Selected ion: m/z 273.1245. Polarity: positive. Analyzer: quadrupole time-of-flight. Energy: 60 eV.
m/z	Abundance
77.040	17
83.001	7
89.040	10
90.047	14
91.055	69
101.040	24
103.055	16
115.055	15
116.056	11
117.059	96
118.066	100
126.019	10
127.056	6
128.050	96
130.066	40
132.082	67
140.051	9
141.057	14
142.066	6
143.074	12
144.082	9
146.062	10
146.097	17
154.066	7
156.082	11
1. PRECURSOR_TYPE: [M+H]+
2. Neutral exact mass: 272.1161
3. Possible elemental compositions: C8H22ClN4O2P (+1.2 ppm), C15H16N2O3 (+4.2 ppm), C9H18F2N2O5 (-4.2 ppm); 27 CHNOPSFCl formulas within 10 ppm
4. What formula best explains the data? C15H16N2O3
5. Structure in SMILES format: O=C(c1cc(OC)no1)N1CCc2cccc(CC)c21
